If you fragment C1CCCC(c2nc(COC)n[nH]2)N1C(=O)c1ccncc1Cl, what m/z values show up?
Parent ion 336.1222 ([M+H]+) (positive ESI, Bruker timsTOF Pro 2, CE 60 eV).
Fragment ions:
strong (>30%): 84.985 111.996 [C5H3ClN+] 139.990 [C6H3ClNO+]
medium (5-30%): 76.019 [C5H2N+] 77.040 80.049 [C5H6N+] 84.081 [C5H10N+] 95.062 114.012 [C5H5ClN+] 135.092 [C8H11N2+] 136.075 164.106
weak (<5%): 81.057 [C5H7N+] 82.041 [C3H4N3+] 82.065 [C5H8N+] 102.035 124.076 129.044 [C8H5N2+] 136.101 [C8H12N2+] 145.079
